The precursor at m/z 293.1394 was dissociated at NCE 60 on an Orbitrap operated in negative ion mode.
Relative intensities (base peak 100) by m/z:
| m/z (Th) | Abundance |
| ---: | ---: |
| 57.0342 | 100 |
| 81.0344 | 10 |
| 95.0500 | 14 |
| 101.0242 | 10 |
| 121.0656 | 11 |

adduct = [M-H]-
formula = C16H22O5
smiles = CC(=O)CCCC=CC1CC(=O)CC1C(O)C=CC(=O)O
name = (E)-4-hydroxy-4-[4-oxo-2-[(E)-6-oxohept-1-enyl]cyclopentyl]but-2-enoic acid
